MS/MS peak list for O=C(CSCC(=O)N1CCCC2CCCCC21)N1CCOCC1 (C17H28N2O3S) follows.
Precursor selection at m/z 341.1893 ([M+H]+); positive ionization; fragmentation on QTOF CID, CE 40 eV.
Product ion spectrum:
m/z          intensità
81.070       7
86.060       19
100.076      69
123.117      5
138.128      10
140.144      22
152.144      4
174.059      100
176.056      7
202.054      7
212.111      6
226.127      29
CCS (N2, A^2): 181.7
